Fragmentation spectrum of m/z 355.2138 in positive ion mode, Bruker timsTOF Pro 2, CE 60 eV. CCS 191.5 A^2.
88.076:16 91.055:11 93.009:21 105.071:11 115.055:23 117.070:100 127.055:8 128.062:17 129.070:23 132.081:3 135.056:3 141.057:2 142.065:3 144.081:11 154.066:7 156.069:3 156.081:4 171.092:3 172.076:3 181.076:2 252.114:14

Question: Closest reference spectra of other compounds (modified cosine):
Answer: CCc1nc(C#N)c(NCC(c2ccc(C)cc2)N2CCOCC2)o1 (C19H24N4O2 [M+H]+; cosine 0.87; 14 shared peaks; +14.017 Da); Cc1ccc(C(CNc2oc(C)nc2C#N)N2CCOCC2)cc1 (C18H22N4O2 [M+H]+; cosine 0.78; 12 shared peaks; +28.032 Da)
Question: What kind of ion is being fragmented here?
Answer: [M+H]+
Question: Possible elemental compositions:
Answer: C15H29F3N4S (+0.1 ppm), C20H26N4O2 (+2.7 ppm), C12H31ClN8S (-4.4 ppm); 37 CHNOPSFCl formulas within 10 ppm
Question: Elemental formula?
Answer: C20H26N4O2
Question: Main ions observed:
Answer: 129.070 C10H9+, 128.062 C10H8+, 117.070 C9H9+, 115.055 C9H7+, 93.009 C4HN2O+
Question: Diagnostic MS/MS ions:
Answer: 91.055 = benzyl/tropylium
Question: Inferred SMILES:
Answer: Cc1ccc(C(CNc2oc(C(C)C)nc2C#N)N2CCOCC2)cc1
